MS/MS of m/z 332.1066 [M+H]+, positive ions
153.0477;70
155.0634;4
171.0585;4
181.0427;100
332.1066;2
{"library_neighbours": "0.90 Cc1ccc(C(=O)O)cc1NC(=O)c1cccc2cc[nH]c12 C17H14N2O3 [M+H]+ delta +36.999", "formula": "C16H17N3O3S", "fragments": "181.0427 C8H9N2OS+; 155.0634 C7H11N2S+; 153.0477 C7H9N2S+", "smiles": "O(C)C(=O)c1cccc(NC(=O)CSc2cc(C)nc(C)n2)c1", "instrument": "Orbitrap ID-X", "collision_energy": "30% (normalized)"}
